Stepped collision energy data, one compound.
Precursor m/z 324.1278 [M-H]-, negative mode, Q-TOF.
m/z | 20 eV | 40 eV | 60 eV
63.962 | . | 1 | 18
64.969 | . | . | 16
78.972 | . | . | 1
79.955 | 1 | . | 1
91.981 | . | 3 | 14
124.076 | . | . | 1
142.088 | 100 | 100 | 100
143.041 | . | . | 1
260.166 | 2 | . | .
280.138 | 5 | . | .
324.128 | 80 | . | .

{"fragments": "142.088 C7H12NO2-, 91.981 CH2NO2S-, 64.969 HO2S-, 63.962 O2S-", "formula": "C16H23NO4S", "smiles": "CCc1ccc(CS(=O)(=O)N2CCCC(CC(=O)O)C2)cc1"}
